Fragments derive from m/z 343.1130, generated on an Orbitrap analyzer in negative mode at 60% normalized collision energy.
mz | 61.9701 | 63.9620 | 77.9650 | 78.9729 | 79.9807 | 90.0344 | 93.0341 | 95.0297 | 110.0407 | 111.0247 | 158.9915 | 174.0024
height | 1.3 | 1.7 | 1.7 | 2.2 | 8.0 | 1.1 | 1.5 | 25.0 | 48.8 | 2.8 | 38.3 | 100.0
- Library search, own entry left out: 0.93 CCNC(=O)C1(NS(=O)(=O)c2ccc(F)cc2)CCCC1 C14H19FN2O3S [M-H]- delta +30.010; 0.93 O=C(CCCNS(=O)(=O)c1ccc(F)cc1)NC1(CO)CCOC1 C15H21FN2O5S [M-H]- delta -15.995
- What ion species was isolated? [M-H]-
- Which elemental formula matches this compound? C15H21FN2O4S
- Main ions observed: 95.0297 C6H4F-; 79.9807 H2NO2S-
- What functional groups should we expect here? amide, sulfonamide, benzene ring, morpholine, aryl fluoride
- Report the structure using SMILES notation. c1cc(F)ccc1S(=O)(=O)NCCCC(=O)N1CCOC(C)C1
